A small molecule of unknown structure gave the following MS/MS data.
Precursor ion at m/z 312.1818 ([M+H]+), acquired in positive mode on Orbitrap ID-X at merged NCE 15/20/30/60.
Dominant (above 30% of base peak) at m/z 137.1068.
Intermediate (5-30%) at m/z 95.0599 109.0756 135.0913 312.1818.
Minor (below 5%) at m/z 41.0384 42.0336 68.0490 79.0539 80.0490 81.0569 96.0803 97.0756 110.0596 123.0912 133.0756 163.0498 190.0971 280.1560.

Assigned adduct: [M+H]+. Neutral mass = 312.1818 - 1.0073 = 311.1745 Da.
At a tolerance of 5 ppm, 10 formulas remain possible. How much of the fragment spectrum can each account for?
C17H21N5O -0.3 ppm, 98%
C12H21F4N5 +3.9 ppm, 86%
C14H22FN5O2 -4.0 ppm, 100%
Candidate C17H21N5O preferred (-0.3 ppm, RDBE 10); candidates such as C14H22FN5O2 achieve the same coverage only with more heteroatom kinds.
MS2 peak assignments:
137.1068 C8H13N2+, loss of C9H9N3O
135.0913 C8H11N2+, loss of C9H11N3O
123.0912 C7H11N2+, loss of C10H11N3O
109.0756 C6H9N2+, loss of C11H13N3O
97.0756 C5H9N2+, loss of C12H13N3O
95.0599 C5H7N2+, loss of C12H15N3O
Fragmentation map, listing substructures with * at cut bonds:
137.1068 *Cc1cc(C)nn1CCC
135.0913 *Cc1cc(C)nn1CCC
123.0912 *c1cc(C)nn1CCC
Correct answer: CCCn1nc(C)cc1CN(C)C(=O)c1cn2ccccc2n1 with formula C17H21N5O
